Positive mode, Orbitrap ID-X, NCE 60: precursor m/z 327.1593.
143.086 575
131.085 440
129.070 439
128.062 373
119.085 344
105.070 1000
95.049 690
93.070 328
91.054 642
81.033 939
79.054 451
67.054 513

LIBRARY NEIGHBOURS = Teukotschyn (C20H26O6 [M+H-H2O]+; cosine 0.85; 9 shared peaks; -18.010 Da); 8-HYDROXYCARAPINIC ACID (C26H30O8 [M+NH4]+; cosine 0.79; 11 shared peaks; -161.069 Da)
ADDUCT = [M+H-2H2O]+
NEUTRAL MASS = 362.1729
FORMULA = C20H26O6
FRAGMENTS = 143.086 C11H11+, 131.085 C10H11+, 105.070 C8H9+, 95.049 C6H7O+, 91.054 C7H7+, 81.033 C5H5O+, 79.054 C6H7+, 67.054 C5H7+
NP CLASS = Terpenoids; Diterpenoids; Colensane and Clerodane diterpenoids
SMILES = CC1CC(O)C2(CO)C(CO)=CCCC2C12CC(c1ccoc1)OC2=O
